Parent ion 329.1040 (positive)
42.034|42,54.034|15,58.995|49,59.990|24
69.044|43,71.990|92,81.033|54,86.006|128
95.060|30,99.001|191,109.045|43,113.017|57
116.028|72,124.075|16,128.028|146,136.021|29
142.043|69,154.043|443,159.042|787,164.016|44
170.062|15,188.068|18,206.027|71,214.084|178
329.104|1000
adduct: [M+H]+
candidate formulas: C14H15F3N4S (-0.7 ppm), C16H13FN4O3 (-1.4 ppm), C17H17N2O3P (-2.9 ppm), C14H13ClN8 (+4.7 ppm), C13H14F2N4O4 (-4.8 ppm); 38 CHNOPSFCl formulas within 5 ppm
formula: C14H15F3N4S
fragments: 214.084 C11H11F3N+; 159.042 C8H6F3+; 154.043 C6H8N3S+; 142.043 C5H8N3S+; 128.028 C4H6N3S+; 116.028 C3H6N3S+; 113.017 C4H5N2S+; 99.001 C3H3N2S+
groups: secondary amine, benzene ring, trifluoromethyl
smiles: Cc1nnc(N2CC(NCc3cccc(C(F)(F)F)c3)C2)s1
instrument: Orbitrap ID-X
collision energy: stepped or merged NCE 20/30/60
